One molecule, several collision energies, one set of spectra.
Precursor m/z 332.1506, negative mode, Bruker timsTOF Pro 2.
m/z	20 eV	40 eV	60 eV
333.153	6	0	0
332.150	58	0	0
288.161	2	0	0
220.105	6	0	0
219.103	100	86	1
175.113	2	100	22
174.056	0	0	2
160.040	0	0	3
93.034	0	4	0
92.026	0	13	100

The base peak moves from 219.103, C13H15O3-, at the lowest energy to 92.026, C6H4O-, at the highest.
- How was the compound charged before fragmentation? [M-H]-
- Which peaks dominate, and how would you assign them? 219.103 C13H15O3-, 175.113 C12H15O-, 92.026 C6H4O-
- Formula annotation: C18H23NO5
- Predicted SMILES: O=C(O)C1COCCN1C(=O)c1cccc(OC2CCCCC2)c1
